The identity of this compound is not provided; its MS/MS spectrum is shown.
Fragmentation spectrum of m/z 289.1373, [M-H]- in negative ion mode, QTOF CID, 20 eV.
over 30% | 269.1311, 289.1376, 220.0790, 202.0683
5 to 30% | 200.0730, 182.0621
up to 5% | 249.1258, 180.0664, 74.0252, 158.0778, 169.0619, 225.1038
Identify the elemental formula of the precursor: C13H19F2N2O3-. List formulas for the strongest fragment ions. 269.1311 C13H18FN2O3-, 249.1258 C13H17N2O3-, 220.0790 C9H12F2NO3-, 202.0683 C9H10F2NO2-, 182.0621 C9H9FNO2-, 180.0664 C9H10NO3-. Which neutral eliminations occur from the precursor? FH (hydrogen fluoride) to 269.1311; C4H9NO (morpholine) to 202.0683. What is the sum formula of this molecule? C13H20F2N2O3. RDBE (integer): 4. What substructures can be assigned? amide; morpholine. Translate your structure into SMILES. O=C(NCC(=O)N1CCOCC1)C1CCC(F)(F)CC1. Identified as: 4,4-difluoro-N-[2-(morpholin-4-yl)-2-oxoethyl]cyclohexane-1-carboxamide.
